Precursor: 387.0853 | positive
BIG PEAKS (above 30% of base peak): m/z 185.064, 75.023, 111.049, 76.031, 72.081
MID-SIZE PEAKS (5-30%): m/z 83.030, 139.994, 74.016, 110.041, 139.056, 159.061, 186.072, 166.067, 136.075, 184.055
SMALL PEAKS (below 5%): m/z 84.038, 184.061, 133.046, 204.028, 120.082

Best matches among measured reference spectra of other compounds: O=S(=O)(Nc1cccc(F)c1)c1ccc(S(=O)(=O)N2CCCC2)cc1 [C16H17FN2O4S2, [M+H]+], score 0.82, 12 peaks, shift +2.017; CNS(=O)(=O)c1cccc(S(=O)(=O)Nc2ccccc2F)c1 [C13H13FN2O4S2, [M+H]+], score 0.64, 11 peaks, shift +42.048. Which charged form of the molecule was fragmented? [M+H]+. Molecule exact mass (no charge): 386.0770. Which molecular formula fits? C16H19FN2O4S2. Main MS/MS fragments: 204.028 C11H7FNS+; 110.041 C6H5FN+; 76.031 C6H4+; 75.023 C6H3+; 72.081 C4H10N+. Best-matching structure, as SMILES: CCN(CC)S(=O)(=O)c1ccc(S(=O)(=O)Nc2cccc(F)c2)cc1. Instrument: Bruker timsTOF Pro 2. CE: 60 eV. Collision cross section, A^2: 185.8.
